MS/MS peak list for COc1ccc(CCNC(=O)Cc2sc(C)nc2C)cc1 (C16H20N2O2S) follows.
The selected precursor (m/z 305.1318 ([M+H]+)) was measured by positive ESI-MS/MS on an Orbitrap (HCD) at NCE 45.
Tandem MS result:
BIG PEAKS: 135.0804, 126.0372, 154.0321, 127.0450
MID-SIZE PEAKS: 120.0570, 105.0699, 305.1323, 171.0588, 109.0522
SMALL PEAKS: 184.0666, 87.0262, 128.0528, 141.0481, 79.0541, 126.0913
